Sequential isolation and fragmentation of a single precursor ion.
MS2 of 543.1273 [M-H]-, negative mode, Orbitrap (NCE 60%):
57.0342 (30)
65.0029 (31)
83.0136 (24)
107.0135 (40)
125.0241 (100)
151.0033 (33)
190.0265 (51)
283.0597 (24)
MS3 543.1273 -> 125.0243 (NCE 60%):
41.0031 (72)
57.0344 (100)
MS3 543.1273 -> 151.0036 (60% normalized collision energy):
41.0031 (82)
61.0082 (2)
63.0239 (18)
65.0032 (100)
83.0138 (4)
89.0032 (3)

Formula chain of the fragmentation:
C30H23O10- -(C24H18O7)-> C6H5O3-
C30H23O10- -(C23H20O6)-> C7H3O4-
1. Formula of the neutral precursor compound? C30H24O10
2. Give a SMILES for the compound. O=C1c2c(O)cc(O)cc2OC(c2ccc(O)cc2)C1c1c(O)cc(O)c2c1OC(c1ccc(O)cc1)C(O)C2
